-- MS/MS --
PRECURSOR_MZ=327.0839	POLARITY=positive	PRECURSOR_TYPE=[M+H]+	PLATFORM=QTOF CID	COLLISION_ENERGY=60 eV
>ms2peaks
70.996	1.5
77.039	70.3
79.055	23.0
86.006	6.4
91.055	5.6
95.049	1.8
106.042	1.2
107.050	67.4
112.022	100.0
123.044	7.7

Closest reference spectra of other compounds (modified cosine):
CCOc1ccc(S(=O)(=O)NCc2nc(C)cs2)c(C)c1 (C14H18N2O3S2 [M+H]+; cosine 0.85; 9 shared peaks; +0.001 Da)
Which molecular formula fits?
C14H18N2O3S2
Propose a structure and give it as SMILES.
CCOc1ccc(S(=O)(=O)NC(C)c2nccs2)c(C)c1
